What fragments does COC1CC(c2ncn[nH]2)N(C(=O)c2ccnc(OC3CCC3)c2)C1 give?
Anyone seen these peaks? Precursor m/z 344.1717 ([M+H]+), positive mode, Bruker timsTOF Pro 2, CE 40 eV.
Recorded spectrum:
94.029:17% (C5H4NO+); 96.056:2% (C4H6N3+); 100.076:4% (C5H10NO+); 120.056:27% (C6H6N3+); 122.025:100% (C6H4NO2+); 135.056:2% (C7H7N2O+); 139.051:2%; 145.041:3% (C8H5N2O+); 148.077:2% (C9H10NO+); 163.051:15% (C8H7N2O2+); 176.071:5% (C10H10NO2+); 177.069:3%; 189.067:38% (C10H9N2O2+); 195.078:32% (C9H11N2O3+); 221.093:7% (C11H13N2O3+); 290.124:5% (C13H16N5O3+)
Ion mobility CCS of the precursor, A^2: 183.3
